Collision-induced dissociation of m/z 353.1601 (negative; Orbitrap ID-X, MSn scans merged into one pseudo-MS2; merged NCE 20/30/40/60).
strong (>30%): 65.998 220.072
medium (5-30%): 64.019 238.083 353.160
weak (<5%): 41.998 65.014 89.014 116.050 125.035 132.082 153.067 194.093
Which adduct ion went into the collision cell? [M-H]-
Predicted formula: C19H22N4O3
Write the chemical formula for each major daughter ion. 220.072 C10H10N3O3-, 89.014 C5HN2-, 64.019 C4H2N-
Substructures: amide, benzene ring, morpholine, pyrimidine
Any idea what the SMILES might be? CC1Cc2ccccc2N1C(=O)Cc1nc(=O)cc(N2CCOCC2)[nH]1
